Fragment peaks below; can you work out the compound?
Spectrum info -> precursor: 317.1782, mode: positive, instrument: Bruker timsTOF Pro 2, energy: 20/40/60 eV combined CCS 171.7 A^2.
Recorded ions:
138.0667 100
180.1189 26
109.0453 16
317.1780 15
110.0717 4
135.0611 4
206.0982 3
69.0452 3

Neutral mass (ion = [M+H]+): 317.1782 - 1.0073 = 316.1709 Da.
Within 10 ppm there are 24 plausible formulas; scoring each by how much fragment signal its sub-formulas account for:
C14H22F2N4O2 -0.5 ppm, 98%
C17H21FN4O +3.1 ppm, 100%
C14H25FN4OS -7.6 ppm, 98%
C10H18F2N10 +8.0 ppm, 34%
C12H24N6O2S +8.8 ppm, 85%
Record: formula C17H21FN4O; mass accuracy +3.1 ppm; RDBE 9; chosen by fragment support.
Observed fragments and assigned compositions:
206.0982 C12H13FNO+, loss of C5H9N3
180.1189 C11H15FN+, loss of C6H7N3O
138.0667 C6H8N3O+, loss of C11H14FN
135.0611 C9H8F+, loss of C8H14N4O
110.0717 C5H8N3+, loss of C12H14FNO
109.0453 C7H6F+, loss of C10H16N4O; fluorobenzyl
Observed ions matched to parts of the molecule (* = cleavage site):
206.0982 *C(=O)N1CCCC1Cc1ccc(F)cc1
180.1189 *N1CCCC1Cc1ccc(F)cc1
138.0667 *C(=O)Nc1cc(C)nn1C
135.0611 *CC(*)Cc1ccc(F)cc1
Record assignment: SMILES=Cc1cc(NC(=O)N2CCCC2Cc2ccc(F)cc2)n(C)n1; formula=C17H21FN4O
